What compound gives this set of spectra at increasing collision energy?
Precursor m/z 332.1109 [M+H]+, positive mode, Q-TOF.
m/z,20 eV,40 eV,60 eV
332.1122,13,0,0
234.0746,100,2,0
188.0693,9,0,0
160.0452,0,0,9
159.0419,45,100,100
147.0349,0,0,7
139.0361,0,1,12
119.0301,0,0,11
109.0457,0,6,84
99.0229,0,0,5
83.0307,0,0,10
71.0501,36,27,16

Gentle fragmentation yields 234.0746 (C10H11F3NO2+) as the main ion, while stronger fragmentation makes 159.0419 (C8H6F3+) the main ion.
What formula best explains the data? C15H16F3NO4
Give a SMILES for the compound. OC(=O)CN(Cc1ccc(C(F)(F)F)cc1)C(=O)C1CCCO1
